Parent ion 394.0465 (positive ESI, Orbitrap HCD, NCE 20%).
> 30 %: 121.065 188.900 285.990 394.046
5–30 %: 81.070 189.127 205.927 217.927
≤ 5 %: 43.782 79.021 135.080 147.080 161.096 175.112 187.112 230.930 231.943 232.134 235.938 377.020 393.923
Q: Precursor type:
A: [M+H]+
Q: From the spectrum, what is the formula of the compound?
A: C18H20BrNO2S
Q: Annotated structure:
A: COc1ccc(C2CCCCN(C(=O)c3cc(Br)cs3)C2)cc1
